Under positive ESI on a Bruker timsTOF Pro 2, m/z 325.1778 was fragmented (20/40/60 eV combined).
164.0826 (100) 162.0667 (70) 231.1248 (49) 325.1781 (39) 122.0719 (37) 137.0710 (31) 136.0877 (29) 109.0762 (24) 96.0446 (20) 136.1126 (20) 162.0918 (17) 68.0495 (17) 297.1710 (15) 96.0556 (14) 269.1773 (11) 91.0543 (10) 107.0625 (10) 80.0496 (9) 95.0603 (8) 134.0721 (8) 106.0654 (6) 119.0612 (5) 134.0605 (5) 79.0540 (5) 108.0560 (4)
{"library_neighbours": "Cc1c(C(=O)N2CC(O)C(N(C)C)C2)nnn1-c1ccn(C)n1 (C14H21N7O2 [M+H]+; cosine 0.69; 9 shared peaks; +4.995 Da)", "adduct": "[M+H]+", "candidate_formulas": "C14H29O6P (+1.1 ppm), C17H20N6O (+2.0 ppm), C22H22F2 (+4.8 ppm), C19H26F2S (-5.6 ppm), C14H24N6OS (-8.4 ppm); 35 CHNOPSFCl formulas within 10 ppm", "formula": "C17H20N6O", "fragments": "231.1248 C12H15N4O+; 162.0667 C8H8N3O+; 96.0446 C5H6NO+", "smiles": "n1nn(-c2cnn(C)c2)c(C)c1C(=O)N1CC2C3C=CC(C3)C2C1"}
